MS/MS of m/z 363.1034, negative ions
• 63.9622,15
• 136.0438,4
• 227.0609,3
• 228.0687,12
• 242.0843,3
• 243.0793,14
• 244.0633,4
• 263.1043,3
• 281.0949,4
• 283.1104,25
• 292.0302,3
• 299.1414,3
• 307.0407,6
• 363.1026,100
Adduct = [M-H]-
Formula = C15H17FN6O2S
Fragments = 228.0687 C11H7FN5-; 136.0438 C4H10NO2S-; 63.9622 O2S-
Class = Organoheterocyclic compounds > Pyridines and derivatives > Bipyridines and oligopyridines
Groups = sulfonamide, pyridine, aryl fluoride
Smiles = CC(C)(C)NS(=O)(=O)c1cncc(-c2cc(F)c3nc(N)nn3c2)c1
Instrument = Orbitrap ID-X
Collision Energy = stepped or merged NCE 20/45/60
